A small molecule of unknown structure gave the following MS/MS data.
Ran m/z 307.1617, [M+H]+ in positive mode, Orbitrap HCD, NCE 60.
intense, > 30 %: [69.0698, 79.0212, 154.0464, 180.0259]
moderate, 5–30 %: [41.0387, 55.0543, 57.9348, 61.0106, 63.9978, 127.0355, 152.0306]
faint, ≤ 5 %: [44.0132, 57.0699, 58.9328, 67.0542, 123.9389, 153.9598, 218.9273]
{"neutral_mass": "306.1544", "precursor_ion": "C17H21F2N2O+", "fragments": "180.0259 C9H4F2NO+, 154.0464 C8H6F2N+, 152.0306 C8H4F2N+, 69.0698 C5H9+, 55.0543 C4H7+, 44.0132 CH2NO+, 41.0387 C3H5+", "diagnostic_ions": "57.0699 = butyl cation", "formula": "C17H20F2N2O", "rdbe": "8", "groups": "amide; benzene ring; indole; aryl fluoride", "smiles": "CC1(C)CCC(NC(=O)c2cc3c(F)cc(F)cc3[nH]2)CC1"}
